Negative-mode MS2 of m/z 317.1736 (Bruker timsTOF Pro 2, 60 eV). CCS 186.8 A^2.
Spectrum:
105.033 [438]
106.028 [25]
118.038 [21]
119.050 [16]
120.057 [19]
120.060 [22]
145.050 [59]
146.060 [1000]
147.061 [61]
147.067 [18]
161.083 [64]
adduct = [M-H]-
precursor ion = C15H21N6O2-
fragments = 161.083 C8H9N4-; 145.050 C7H5N4-
formula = C15H22N6O2
rdbe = 8
smiles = Cc1nn(C)c2ncc(NC(=O)NCCN3CCOCC3)cc12
